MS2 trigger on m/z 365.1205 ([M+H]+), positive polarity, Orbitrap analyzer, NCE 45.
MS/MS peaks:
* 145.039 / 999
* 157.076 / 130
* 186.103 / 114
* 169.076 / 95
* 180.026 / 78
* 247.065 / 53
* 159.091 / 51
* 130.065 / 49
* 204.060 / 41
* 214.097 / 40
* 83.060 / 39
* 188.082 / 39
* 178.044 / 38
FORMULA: C20H14F2N4O
SMILES: c1ccc(-n2ncc3c2CN(C(=O)c2cc4c(F)ccc(F)c4[nH]2)C3)cc1
